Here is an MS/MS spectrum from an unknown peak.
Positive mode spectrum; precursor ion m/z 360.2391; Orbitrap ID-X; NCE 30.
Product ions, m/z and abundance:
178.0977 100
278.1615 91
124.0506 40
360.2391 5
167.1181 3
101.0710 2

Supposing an [M+H]+ ion, M works out to 360.2391 - 1.0073 = 359.2318 Da.
Taking C19H29N5O2 from the 10 candidates at 5 ppm (-0.8 ppm error, RDBE 8).
Peak-by-peak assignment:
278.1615 C13H20N5O2+, loss of C6H10
178.0977 C9H12N3O+, loss of C10H18N2O
167.1181 C9H15N2O+, loss of C10H15N3O
124.0506 C5H6N3O+, loss of C14H24N2O
Rough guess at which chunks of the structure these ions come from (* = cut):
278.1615 *Oc1cncc(N2CCC(N3CCCNC3=O)CC2)n1
178.0977 *Oc1cncc(N2CCC(*)CC2)n1
167.1181 *CCC(CC*)N1CCCNC1=O
The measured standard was 1-{1-[6-(cyclohexyloxy)pyrazin-2-yl]piperidin-4-yl}-1,3-diazinan-2-one (C19H29N5O2), SMILES O=C1NCCCN1C1CCN(c2cncc(OC3CCCCC3)n2)CC1.
